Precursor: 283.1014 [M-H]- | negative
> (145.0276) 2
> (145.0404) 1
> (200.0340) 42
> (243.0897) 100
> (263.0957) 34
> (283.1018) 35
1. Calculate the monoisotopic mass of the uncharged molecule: 284.1085
2. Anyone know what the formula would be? C12H14F2N4O2
3. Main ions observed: 263.0957 C12H12FN4O2-; 243.0897 C12H11N4O2-
4. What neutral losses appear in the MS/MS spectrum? FH (hydrogen fluoride) to 263.0957
5. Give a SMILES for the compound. CC(C)N(CC(F)F)C(=O)c1cccn2c(=O)[nH]nc12
6. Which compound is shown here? N-(2,2-difluoroethyl)-3-oxo-N-(propan-2-yl)-2H,3H-[1,2,4]triazolo[4,3-a]pyridine-8-carboxamide
7. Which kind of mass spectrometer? Bruker timsTOF Pro 2
8. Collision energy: 20 eV
9. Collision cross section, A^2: 162.4
